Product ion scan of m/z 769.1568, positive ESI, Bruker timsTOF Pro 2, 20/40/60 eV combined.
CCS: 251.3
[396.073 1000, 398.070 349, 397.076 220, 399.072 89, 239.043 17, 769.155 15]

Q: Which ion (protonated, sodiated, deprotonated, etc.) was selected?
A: [2M+Na]+
Q: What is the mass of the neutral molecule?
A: 373.0829
Q: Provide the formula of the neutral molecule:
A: C18H16ClN3O4
Q: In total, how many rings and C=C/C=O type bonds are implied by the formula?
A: 12
